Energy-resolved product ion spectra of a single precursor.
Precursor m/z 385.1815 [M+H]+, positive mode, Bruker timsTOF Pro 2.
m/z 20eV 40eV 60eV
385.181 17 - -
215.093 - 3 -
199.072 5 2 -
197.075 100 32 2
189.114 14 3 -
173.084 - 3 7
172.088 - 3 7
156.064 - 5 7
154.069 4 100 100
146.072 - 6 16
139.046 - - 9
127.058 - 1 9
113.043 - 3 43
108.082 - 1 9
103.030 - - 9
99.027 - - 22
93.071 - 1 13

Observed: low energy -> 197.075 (C9H13N2OS+) base peak; high energy -> 154.069 (C8H12NS+) base peak.
Q: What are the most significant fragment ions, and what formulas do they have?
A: 197.075 C9H13N2OS+; 189.114 C10H13N4+; 154.069 C8H12NS+; 146.072 C8H8N3+
Q: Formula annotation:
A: C19H24N6OS
Q: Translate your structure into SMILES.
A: O=C(NCc1nc(C(C)(C)C)cs1)N1CCN(c2ccc(C#N)cn2)CC1
